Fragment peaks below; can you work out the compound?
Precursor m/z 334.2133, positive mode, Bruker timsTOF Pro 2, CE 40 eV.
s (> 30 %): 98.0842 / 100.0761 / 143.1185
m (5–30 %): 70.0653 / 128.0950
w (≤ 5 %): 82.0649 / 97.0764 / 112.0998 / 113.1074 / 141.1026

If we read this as [M+H]+, the neutral should be 334.2133 - 1.0073 = 333.2060 Da.
The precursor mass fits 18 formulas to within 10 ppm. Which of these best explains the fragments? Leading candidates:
C11H27N9OS +0.3 ppm, 99%
C15H28FN3O4 -1.1 ppm, 99%
C18H27N3O3 +2.3 ppm, 99%
C13H28ClN7O +4.9 ppm, 99%
Equal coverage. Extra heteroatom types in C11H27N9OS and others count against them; C18H27N3O3 stands (+2.3 ppm, RDBE 7).
Working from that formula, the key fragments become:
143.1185 C7H15N2O+, loss of C11H13NO2
128.0950 C6H12N2O+, loss of C12H16NO2
113.1074 C6H13N2+, loss of C12H15NO3
100.0761 C5H10NO+, loss of C13H18N2O2
98.0842 C5H10N2+, loss of C13H18NO3
97.0764 C5H9N2+, loss of C13H19NO3
70.0653 C4H8N+, loss of C14H20N2O3
These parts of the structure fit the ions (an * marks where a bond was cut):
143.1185 *CN1CCN(CCO)CC1
128.0950 *N1CCN(CCO)CC1
These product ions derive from COc1ccc2c(c1)CCCN2C(=O)CN1CCN(CCO)CC1, molecular formula C18H27N3O3.
Isomers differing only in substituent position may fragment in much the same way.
